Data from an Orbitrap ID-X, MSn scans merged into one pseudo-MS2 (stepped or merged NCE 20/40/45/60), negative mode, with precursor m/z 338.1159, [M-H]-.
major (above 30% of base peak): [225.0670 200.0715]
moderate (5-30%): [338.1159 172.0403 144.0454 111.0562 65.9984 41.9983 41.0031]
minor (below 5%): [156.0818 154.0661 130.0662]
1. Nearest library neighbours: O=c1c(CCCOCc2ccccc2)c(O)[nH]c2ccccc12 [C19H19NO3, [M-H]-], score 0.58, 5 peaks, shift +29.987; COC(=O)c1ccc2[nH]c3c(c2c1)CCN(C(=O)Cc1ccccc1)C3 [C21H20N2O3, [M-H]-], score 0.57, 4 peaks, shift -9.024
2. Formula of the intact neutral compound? C18H17N3O4
3. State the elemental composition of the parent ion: C18H16N3O4-
4. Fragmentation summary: 225.0670 C13H9N2O2-; 200.0715 C12H10NO2-; 144.0454 C9H6NO-; 111.0562 C5H7N2O-; 41.9983 CNO-
5. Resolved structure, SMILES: Cc1noc(NC(=O)c2c(O)c3cccc4c3n(c2=O)CCC4)c1C
